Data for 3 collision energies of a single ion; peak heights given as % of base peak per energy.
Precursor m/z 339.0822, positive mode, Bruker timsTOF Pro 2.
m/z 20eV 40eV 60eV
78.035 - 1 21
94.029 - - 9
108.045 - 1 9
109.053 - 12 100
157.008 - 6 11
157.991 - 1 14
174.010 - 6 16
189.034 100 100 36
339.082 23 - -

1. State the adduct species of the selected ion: [M+H]+
2. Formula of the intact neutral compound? C15H15FN2O4S
3. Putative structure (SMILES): COc1ccc(S(=O)(=O)NC2CCOc3ccc(F)cc32)cn1
